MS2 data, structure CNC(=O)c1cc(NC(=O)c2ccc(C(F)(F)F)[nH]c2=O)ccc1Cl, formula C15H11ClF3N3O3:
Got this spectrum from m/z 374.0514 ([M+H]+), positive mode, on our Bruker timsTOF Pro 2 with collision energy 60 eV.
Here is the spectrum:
93.0575   14.4
99.0002   11.4
114.0155   100.0 = C5H2F2N+
126.0113   17.7
128.0265   12.8
134.0218   18.9 = C5H3F3N+
142.0106   65.4
154.0065   15.5
162.0168   78.3 = C6H3F3NO+
170.0057   10.8
190.0119   92.2 = C7H3F3NO2+
269.0094   8.1 = C12H5ClF3N2+
Collision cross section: 181.6
